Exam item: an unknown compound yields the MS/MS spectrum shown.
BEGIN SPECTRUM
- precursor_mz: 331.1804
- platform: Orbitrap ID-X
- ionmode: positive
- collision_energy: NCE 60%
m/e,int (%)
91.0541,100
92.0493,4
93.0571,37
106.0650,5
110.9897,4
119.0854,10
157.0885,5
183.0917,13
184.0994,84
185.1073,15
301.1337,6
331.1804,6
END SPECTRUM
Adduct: [M+H]+
Formula: C22H22N2O
Smiles: CCC(C(=O)Nc1ccc(Cc2ccncc2)cc1)c1ccccc1
